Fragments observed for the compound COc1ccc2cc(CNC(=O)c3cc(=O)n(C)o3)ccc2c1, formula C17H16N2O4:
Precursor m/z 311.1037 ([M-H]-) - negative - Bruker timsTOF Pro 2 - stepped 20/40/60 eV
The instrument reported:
strong (>30%): 98.0248 196.0531 212.0704 296.0831 311.1044
medium (5-30%): 157.0634 168.0444 170.0577 170.0637 181.0512 182.0356 210.0924
weak (<5%): 210.0969 268.0880
